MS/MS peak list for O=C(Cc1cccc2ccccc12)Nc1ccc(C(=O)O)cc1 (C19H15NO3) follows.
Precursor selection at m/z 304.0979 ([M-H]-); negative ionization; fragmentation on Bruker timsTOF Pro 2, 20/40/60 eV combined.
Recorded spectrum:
[[304.0989, 477] C19H14NO3-|[260.1085, 714] C18H14NO-|[167.0512, 90] C12H7O-|[162.0198, 840] C8H4NO3-|[141.0712, 1000] C11H9-|[118.0301, 414] C7H4NO-|[92.0509, 64] C6H6N-]
